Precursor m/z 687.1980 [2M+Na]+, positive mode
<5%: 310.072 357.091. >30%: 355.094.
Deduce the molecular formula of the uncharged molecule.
C16H17ClN4O2
Precursor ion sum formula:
C32H34Cl2N8NaO4+
Instrument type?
Bruker timsTOF Pro 2
Energy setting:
40 eV
Collision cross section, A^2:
273.7
